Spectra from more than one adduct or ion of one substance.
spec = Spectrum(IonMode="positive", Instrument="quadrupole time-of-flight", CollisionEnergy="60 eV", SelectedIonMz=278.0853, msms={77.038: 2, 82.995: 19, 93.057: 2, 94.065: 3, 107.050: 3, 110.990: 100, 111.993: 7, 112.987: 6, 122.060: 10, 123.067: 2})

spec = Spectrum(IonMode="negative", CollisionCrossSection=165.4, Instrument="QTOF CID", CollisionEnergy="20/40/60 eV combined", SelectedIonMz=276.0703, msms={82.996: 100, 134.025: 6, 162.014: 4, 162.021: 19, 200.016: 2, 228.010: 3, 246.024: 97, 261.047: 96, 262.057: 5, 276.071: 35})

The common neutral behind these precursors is 277.0780 from 278.0853 as [M+H]+; 277.0776 from 276.0703 as [M-H]-.
1. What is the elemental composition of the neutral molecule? C14H15NO3S
2. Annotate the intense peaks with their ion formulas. from the [M+H]+ precursor, 122.060 C7H8NO+, 110.990 C5H3OS+, 107.050 C7H7O+, 82.995 C4H3S+
3. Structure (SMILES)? COc1cc(C)c(NC(=O)c2cccs2)cc1OC
4. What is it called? N-(4,5-dimethoxy-2-methylphenyl)thiophene-2-carboxamide
